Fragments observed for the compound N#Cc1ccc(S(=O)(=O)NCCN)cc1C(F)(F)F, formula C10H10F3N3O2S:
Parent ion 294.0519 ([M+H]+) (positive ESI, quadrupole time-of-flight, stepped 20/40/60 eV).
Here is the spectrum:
over 30%: [170.0220 [C8H3F3N+] 277.0258 [C10H8F3N2O2S+] 294.0523 [C10H11F3N3O2S+]]
5 to 30%: [120.0252 143.0108 [C7H2F3+] 150.0159 198.0282 233.9839 [C8H3F3NO2S+]]
up to 5%: [100.0189]
Ion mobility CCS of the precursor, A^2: 173.1
